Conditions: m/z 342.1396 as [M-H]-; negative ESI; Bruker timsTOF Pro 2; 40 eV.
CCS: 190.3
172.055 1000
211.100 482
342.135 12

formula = C17H21N5OS
smiles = O(C)C(C)(C)c1nsc(NCc2ccc(-n3cccn3)cc2C)n1
